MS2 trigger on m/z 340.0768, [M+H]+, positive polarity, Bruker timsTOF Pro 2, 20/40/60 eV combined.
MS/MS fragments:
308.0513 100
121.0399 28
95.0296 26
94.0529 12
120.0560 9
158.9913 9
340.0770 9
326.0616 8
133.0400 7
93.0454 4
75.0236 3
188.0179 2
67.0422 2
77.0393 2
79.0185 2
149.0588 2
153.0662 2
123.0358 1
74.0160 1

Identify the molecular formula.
C14H14FN3O4S
Functional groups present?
ester; methoxy; sulfonamide; benzene ring; pyrazole; aryl fluoride
Structure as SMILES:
COC(=O)c1cc(C2CN(S(=O)(=O)c3cccc(F)c3)C2)n[nH]1
What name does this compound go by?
methyl 3-[1-(3-fluorobenzenesulfonyl)azetidin-3-yl]-1H-pyrazole-5-carboxylate
